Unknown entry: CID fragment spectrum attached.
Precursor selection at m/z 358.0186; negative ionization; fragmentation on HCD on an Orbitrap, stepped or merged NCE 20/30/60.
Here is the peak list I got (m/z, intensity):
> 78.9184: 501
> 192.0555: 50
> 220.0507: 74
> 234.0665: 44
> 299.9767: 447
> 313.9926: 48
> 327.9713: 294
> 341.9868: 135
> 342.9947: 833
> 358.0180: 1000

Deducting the [M-H]- adduct from the precursor gives 358.0186 + 1.0073 = 359.0259 Da.
Elemental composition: C16H14BrN3O2, -3.0 ppm, RDBE 11.
My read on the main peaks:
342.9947 C15H10BrN3O2-, loss of a methyl radical (CH3)
341.9868 C15H9BrN3O2-, loss of CH4
327.9713 C14H7BrN3O2-, loss of C2H6
299.9767 C13H7BrN3O-, loss of C3H6O
78.9184 Br-, loss of C16H13N3O2; bromide
Fragments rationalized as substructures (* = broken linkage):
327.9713 *Oc1cc2ncnc(Nc3cccc(Br)c3)c2cc1O*
Final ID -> c1(OC)cc2c(Nc3cccc(Br)c3)ncnc2cc1OC | C16H14BrN3O2
Class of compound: Diazanaphthalenes / Benzodiazines
